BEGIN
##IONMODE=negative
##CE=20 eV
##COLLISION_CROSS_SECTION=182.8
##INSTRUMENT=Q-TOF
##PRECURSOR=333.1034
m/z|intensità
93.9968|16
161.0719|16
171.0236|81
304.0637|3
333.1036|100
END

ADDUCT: [M-H]-
CANDIDATE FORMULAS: C15H18N4O3S (+2.1 ppm), C18H14F4N2 (+4.1 ppm), C14H23Cl2F3O (+8.6 ppm); 78 CHNOPSFCl formulas within 10 ppm
FORMULA: C15H18N4O3S
PRECURSOR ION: C15H17N4O3S-
FRAGMENTS: 304.0637 C13H12N4O3S-, 171.0236 C6H7N2O2S-, 161.0719 C9H9N2O-, 93.9968 CH4NO2S-
SMILES: CCC(NC(=O)c1ccc(S(=O)(=O)NC)nc1)c1ccccn1
NAME: 6-(methylsulfamoyl)-N-[(1R)-1-(pyridin-2-yl)propyl]pyridine-3-carboxamide
